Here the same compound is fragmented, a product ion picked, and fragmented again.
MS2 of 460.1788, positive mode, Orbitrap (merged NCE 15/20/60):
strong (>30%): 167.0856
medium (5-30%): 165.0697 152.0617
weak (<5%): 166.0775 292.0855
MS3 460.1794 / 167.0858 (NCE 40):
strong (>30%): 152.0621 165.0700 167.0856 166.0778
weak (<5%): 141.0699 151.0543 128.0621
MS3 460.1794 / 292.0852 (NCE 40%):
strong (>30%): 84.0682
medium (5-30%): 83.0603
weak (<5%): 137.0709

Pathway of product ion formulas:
C27H27ClN3O2+, minus C14H16ClN3O2 gives C13H11+
C27H27ClN3O2+, minus C13H12 gives C14H15ClN3O2+
{"adduct": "[M+H]+", "formula": "C27H26ClN3O2", "smiles": "c1ccccc1C(c1ccccc1)N1CCN(C2CC(=O)N(c3ccccc3Cl)C2=O)CC1"}
